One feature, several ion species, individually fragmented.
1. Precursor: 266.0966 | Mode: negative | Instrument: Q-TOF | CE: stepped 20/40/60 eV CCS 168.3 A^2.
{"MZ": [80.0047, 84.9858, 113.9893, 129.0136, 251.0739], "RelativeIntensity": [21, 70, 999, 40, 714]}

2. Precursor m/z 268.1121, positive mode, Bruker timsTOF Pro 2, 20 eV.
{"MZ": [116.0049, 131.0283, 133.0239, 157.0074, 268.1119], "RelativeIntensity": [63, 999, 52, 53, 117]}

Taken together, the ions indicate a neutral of 267.1039 from 266.0966 as [M-H]-; 267.1048 from 268.1121 as [M+H]+.
What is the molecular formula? C12H17N3O2S
Which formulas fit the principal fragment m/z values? from the [M-H]- precursor, 251.0739 C11H13N3O2S-; 129.0136 C4H5N2OS-; 113.9893 C3H2N2OS-; 84.9858 C2HN2S-
Best-matching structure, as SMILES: COc1cnc(NC(=O)NCC2CC=CCC2)s1
